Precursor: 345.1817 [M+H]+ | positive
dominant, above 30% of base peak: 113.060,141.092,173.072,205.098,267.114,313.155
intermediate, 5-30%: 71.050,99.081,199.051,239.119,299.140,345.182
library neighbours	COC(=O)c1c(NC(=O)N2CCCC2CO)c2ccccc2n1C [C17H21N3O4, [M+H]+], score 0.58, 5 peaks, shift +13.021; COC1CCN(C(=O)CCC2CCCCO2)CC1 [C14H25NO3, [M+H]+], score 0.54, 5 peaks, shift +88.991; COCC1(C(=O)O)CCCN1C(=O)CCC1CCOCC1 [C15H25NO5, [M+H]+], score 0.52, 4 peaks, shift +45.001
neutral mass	344.1736
formula	C19H24N2O4
fragments	267.114 C16H15N2O2+; 205.098 C11H13N2O2+; 173.072 C10H9N2O+
name	methyl 3-[2-(3-ethoxycyclobutyl)acetamido]-1-methyl-1H-indole-2-carboxylate
smiles	CCOC1CC(CC(=O)Nc2c(C(=O)OC)n(C)c3ccccc23)C1
instrument	Bruker timsTOF Pro 2
collision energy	20 eV
ccs	182.7
